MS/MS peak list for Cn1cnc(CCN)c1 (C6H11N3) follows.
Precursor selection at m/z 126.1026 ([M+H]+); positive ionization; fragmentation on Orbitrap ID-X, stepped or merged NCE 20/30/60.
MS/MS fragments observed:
41.0385  0.08
42.0338  0.07 "C2H4N+"
55.0541  0.02
56.0494  0.03
67.0414  0.12
68.0493  0.16
81.0445  0.04 "C4H5N2+"
82.0649  0.03
97.0758  0.06 "C5H9N2+"
109.0759  1.00 "C6H9N2+"
126.1025  0.21 "C6H12N3+"
